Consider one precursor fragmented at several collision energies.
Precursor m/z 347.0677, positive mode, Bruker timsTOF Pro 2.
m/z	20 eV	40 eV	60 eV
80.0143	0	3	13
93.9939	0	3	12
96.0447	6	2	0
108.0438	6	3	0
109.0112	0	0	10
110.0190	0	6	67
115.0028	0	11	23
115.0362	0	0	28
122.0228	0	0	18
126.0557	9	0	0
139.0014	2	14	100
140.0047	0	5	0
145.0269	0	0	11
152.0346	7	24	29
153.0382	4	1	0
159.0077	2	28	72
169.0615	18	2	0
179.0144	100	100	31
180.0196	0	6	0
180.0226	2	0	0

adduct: [M+H]+
formula: C14H13F3N2O3S
smiles: CC(NC(=O)c1noc2c1COCC2)c1csc(C(F)(F)F)c1
name: N-{1-[5-(trifluoromethyl)thiophen-3-yl]ethyl}-4H,6H,7H-pyrano[3,4-d][1,2]oxazole-3-carboxamide
